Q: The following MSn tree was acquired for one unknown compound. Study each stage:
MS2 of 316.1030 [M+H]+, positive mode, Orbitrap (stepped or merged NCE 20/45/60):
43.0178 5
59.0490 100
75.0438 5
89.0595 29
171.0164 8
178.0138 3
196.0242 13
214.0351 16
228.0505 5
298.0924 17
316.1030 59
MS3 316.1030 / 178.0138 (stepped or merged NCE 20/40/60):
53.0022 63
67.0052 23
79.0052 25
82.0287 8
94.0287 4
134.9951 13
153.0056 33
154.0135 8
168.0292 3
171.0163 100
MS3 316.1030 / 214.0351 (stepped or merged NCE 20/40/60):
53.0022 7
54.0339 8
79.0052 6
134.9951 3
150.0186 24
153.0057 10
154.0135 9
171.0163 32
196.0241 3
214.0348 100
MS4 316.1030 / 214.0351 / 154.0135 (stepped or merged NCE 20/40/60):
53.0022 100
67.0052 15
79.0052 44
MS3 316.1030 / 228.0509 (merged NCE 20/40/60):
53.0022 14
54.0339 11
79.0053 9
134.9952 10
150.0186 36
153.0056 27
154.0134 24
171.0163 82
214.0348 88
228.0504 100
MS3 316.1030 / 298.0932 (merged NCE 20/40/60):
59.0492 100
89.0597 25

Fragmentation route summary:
C13H18NO8+, minus C5H14O4 gives C8H4NO4+
C13H18NO8+, minus C5H10O2 gives C8H8NO6+, minus C2H4O2 gives C6H4NO4+
C13H18NO8+, minus C4H8O2 gives C9H10NO6+
C13H18NO8+, minus H2O gives C13H16NO7+
formula: C13H17NO8
smiles: COC(=O)c1c(OC)c(=O)c(C(=O)O)cn1CC(OC)OC
